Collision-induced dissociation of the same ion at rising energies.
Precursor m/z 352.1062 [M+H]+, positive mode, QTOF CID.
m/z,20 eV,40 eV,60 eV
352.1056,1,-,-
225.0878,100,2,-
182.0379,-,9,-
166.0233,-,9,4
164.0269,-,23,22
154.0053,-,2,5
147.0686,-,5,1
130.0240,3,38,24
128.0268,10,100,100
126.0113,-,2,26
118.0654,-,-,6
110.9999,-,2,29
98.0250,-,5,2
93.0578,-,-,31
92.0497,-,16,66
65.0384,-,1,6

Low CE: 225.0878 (C10H13N2O4+) most intense. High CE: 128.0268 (C6H7ClN+) most intense.
What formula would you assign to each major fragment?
225.0878 C10H13N2O4+, 164.0269 C9H7ClN+, 128.0268 C6H7ClN+, 126.0113 C6H5ClN+, 110.9999 C6H4Cl+, 93.0578 C6H7N+, 92.0497 C6H6N+
Provide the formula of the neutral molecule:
C16H18ClN3O4
Any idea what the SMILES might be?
CCCCN1C(=O)C(=O)N(CCC(=O)Nc2ccccc2Cl)C1=O
Which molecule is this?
3-(3-butyl-2,4,5-trioxoimidazolidin-1-yl)-N-(2-chlorophenyl)propanamide
